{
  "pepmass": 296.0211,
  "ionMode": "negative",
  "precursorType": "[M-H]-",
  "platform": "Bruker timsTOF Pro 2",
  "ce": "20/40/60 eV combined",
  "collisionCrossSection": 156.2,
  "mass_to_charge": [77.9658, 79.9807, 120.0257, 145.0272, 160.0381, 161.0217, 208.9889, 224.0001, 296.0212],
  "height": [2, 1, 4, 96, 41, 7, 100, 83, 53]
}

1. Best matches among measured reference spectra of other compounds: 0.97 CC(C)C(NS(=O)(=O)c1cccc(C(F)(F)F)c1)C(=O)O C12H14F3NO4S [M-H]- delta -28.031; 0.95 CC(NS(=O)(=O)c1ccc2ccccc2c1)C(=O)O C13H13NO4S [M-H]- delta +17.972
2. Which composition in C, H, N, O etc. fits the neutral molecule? C10H10F3NO4S
3. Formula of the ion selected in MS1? C10H9F3NO4S-
4. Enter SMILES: CC(NS(=O)(=O)c1cccc(C(F)(F)F)c1)C(=O)O
